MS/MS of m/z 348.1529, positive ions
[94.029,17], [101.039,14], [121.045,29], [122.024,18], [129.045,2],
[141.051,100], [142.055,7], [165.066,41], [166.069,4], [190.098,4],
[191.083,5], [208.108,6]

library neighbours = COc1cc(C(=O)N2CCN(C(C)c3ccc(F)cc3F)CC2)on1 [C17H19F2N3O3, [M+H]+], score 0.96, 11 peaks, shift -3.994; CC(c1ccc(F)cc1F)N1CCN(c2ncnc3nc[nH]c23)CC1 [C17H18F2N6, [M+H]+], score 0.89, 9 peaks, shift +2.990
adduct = [M+H]+
candidate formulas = C18H19F2N3O2 (+3.1 ppm), C12H21F4N3O4 (-3.4 ppm), C24H17N3 (+9.7 ppm); 62 CHNOPSFCl formulas within 10 ppm
formula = C18H19F2N3O2
fragments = 208.108 C10H14N3O2+, 165.066 C8H9N2O2+, 141.051 C8H7F2+, 122.024 C6H4NO2+, 121.045 C8H6F+
groups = amide; tertiary amine; benzene ring; pyridine; piperazine; aryl fluoride
smiles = CC(c1ccc(F)cc1F)N1CCN(C(=O)c2cccc(=O)[nH]2)CC1
name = 6-{4-[1-(2,4-difluorophenyl)ethyl]piperazine-1-carbonyl}-1,2-dihydropyridin-2-one
instrument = Bruker timsTOF Pro 2
collision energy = 40 eV
ccs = 181.5
